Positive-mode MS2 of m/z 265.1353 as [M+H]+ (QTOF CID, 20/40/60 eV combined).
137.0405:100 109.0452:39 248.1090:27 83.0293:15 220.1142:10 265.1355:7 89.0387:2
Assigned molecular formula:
C14H17FN2O2
Can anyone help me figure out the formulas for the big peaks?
248.1090 C14H15FNO2+; 137.0405 C8H6FO+; 109.0452 C7H6F+
Is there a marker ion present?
109.0452 = fluorobenzyl
Structure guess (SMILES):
c1cc(C)cc(C(=O)N2CCCC(C(N)=O)C2)c1F
Name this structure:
1-(2-fluoro-5-methylbenzoyl)piperidine-3-carboxamide
